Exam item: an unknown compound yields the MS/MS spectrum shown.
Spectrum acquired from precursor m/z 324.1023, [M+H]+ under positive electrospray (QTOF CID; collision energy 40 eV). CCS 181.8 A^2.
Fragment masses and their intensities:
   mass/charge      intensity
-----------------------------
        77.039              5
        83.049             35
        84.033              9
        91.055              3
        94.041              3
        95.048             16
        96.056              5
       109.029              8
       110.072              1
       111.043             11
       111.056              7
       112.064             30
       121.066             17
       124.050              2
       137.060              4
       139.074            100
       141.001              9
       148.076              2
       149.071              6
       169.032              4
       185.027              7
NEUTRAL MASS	323.0940
PRECURSOR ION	C14H18N3O4S+
FRAGMENTS	141.001 C6H5O2S+; 121.066 C8H9O+; 95.048 C6H7O+
DIAGNOSTIC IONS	77.039 = phenyl
FORMULA	C14H17N3O4S
RDBE	8
GROUPS	aniline nitrogen, sulfonamide, benzene ring, pyrimidine
SMILES	CCOc1ccc(S(=O)(=O)Nc2cncn(CC)c2=O)cc1
